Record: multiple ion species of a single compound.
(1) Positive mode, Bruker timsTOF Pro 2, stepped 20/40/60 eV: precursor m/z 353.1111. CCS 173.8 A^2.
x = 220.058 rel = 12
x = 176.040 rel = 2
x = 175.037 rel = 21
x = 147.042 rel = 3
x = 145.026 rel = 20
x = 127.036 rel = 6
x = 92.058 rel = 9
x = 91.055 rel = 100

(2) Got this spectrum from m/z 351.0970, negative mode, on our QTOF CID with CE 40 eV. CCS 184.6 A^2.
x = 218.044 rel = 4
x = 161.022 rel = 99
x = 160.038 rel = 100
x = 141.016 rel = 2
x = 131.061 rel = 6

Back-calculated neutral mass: 352.1038 from 353.1111 as [M+H]+, 352.1043 from 351.0970 as [M-H]-.
{"formula": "C17H15F3N2O3", "fragments": "from the [M+H]+ precursor, 220.058 C9H9F3NO2+, 175.037 C8H6F3O+, 145.026 C7H4F3+, 127.036 C7H5F2+, 91.055 C7H7+", "smiles": "O=C(COc1cccc(C(F)(F)F)c1)NC(=O)NCc1ccccc1", "name": "1-benzyl-3-{2-[3-(trifluoromethyl)phenoxy]acetyl}urea"}
